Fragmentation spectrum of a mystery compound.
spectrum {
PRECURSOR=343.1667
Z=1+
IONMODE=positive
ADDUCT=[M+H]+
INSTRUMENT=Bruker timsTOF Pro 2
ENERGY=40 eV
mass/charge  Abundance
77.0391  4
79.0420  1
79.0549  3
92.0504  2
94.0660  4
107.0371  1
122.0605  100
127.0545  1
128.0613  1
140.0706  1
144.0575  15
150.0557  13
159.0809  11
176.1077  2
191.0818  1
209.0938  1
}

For [M+H]+ the neutral molecule weighs 343.1667 - 1.0073 = 342.1594.
Candidates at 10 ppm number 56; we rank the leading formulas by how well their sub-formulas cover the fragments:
C12H22N8O2S +2.3 ppm, 99%
C19H22N2O4 +4.3 ppm, 99%
C14H20F2N6O2 -6.3 ppm, 99%
C13H23N6O3P +7.3 ppm, 99%
C16H23FN2O5 +0.9 ppm, 98%
Parsimony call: C19H22N2O4 (+4.3 ppm, RDBE 10) beats C12H22N8O2S, which covers the fragments equally but needs more heteroatom kinds.
Sub-formulas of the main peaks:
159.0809 C11H11O+, loss of C8H12N2O3
150.0557 C8H8NO2+, loss of C11H15NO2
144.0575 C10H8O+, loss of C9H15N2O3
122.0605 C7H8NO+, loss of C12H15NO3
77.0391 C6H5+, loss of C13H18N2O4; phenyl
Structural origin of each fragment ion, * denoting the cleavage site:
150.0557 *C(=O)Cc1cccc(OC)n1
122.0605 *Cc1cccc(OC)n1
77.0391 *c1cccc(*)c1
It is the C19H22N2O4 compound drawn as C(=O)(Cc1cccc(OC)n1)N1CC(O)CC1c1cccc(OC)c1.
